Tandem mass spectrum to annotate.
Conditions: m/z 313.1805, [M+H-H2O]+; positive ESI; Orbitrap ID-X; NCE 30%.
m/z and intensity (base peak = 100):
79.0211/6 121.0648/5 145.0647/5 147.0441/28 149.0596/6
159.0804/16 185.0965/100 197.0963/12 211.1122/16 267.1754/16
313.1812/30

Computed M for [M+H-H2O]+: 313.1805 + 17.0033 = 330.1838
Within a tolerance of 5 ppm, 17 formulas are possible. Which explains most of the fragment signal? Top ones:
C12H28ClFN4O3 +1.2 ppm, 68%
C11H28FN4O4P +1.7 ppm, 68%
C20H26O4 +2.1 ppm, 97%
C10H24F2N6O4 +3.3 ppm, 78%
C15H27ClN4O2 +4.6 ppm, 19%
Formula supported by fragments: C20H26O4, +2.1 ppm, RDBE 8.
Fragment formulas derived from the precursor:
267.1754 C19H23O+, loss of formic acid (or H2O + CO) (CH2O2)
211.1122 C15H15O+, loss of C5H10O2
185.0965 C13H13O+, loss of C7H12O2
159.0804 C11H11O+, loss of C9H14O2
147.0441 C9H7O2+, loss of C11H18O
Rough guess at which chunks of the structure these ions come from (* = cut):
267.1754 *C(C)(C)c1ccc2c(c1)C(=O)CC1C(*)(C)CCCC21C
Hit: 15-Hydroxy-7-oxodehydroabietic acid, C20H26O4, CC(C)(O)c1ccc2c(c1)C(=O)CC1C(C)(C(=O)O)CCCC21C
Assign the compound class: Prenol lipids / Diterpenoids
